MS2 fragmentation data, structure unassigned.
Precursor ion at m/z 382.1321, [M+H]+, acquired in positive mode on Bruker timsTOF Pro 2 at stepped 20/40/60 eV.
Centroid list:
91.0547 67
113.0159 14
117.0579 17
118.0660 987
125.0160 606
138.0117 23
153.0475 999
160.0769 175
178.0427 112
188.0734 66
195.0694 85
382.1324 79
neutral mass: 381.1244
precursor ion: C21H21ClN3O2+
fragments: 153.0475 C9H10Cl+, 125.0160 C7H6Cl+, 118.0660 C8H8N+
formula: C21H20ClN3O2
rdbe: 13
smiles: CC(=O)N1c2ccccc2CC1c1nc(C(C)(C)c2ccc(Cl)cc2)no1
name: 1-[(2S)-2-{3-[2-(4-chlorophenyl)propan-2-yl]-1,2,4-oxadiazol-5-yl}-2,3-dihydro-1H-indol-1-yl]ethan-1-one
